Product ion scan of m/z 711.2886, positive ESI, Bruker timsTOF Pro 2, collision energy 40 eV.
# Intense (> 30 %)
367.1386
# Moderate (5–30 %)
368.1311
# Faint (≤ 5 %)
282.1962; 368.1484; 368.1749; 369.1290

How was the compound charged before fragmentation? [2M+Na]+. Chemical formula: C17H20N4O4.
